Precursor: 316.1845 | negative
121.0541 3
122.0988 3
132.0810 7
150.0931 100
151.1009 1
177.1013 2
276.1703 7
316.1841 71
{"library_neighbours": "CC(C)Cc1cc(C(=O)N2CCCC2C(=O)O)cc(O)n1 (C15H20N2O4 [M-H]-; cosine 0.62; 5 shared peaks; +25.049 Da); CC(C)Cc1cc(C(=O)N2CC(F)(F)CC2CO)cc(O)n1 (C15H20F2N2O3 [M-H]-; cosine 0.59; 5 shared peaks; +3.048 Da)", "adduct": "[M-H]-", "formula": "C15H25F2N3O2", "precursor_ion": "C15H24F2N3O2-", "fragments": "276.1703 C15H22N3O2-", "smiles": "CCC(NC(=O)C1CCCN(C(=O)N2CCCC2)C1)C(F)F", "instrument": "Bruker timsTOF Pro 2", "collision_energy": "20/40/60 eV combined", "ccs": "176.3"}
